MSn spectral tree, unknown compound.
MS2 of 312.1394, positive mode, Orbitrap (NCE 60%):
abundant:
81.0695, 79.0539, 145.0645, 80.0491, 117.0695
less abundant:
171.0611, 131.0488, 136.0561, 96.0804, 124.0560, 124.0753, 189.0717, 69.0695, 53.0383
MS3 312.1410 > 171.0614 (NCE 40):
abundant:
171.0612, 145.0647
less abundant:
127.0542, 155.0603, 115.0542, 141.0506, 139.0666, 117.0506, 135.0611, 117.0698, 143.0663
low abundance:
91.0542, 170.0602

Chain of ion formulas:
C17H19BNO4+ -(C7H11NO2)-> C10H8BO2+
Adduct: [M+H-H2O]+
Formula: C17H20BNO5
Smiles: O=C(NC(Cc1coc2ccccc12)B(O)O)C1CC2CCC1O2
